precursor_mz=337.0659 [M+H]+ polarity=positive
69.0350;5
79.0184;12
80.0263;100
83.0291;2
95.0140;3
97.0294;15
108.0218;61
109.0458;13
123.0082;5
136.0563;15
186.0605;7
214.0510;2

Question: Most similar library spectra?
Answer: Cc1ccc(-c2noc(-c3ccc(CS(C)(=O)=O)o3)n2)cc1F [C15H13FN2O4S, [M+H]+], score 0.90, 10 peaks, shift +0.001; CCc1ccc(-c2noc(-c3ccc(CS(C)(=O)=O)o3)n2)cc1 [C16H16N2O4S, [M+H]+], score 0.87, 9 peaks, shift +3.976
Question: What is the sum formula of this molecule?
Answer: C15H13FN2O4S
Question: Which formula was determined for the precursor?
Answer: C15H14FN2O4S+
Question: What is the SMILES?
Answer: Cc1cc(-c2noc(-c3ccc(CS(C)(=O)=O)o3)n2)ccc1F
Question: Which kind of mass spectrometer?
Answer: Bruker timsTOF Pro 2
Question: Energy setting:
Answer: 60 eV
Question: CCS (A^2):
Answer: 177.2
